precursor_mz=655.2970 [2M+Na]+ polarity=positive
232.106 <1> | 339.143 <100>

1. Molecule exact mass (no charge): 316.1535
2. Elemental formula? C16H20N4O3
3. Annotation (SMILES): O=C(NCC1CCOC1c1nc(C2CC2)no1)c1[nH]ccc1C
4. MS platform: Bruker timsTOF Pro 2
5. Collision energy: 40 eV
6. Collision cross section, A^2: 236.2
